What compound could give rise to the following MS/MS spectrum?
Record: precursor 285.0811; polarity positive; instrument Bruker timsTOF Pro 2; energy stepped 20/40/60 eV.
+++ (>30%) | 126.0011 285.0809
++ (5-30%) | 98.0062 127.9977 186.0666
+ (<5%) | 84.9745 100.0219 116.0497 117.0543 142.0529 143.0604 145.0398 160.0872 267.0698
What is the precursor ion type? [M+H]+. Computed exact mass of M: 284.0732. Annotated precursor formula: C14H13N4OS+. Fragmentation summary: 186.0666 C10H8N3O+; 126.0011 C5H4NOS+; 98.0062 C4H4NS+. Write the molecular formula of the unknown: C14H12N4OS. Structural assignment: c1cnc(-c2cccc(NC(=O)c3csc(C)n3)c2)[nH]1.
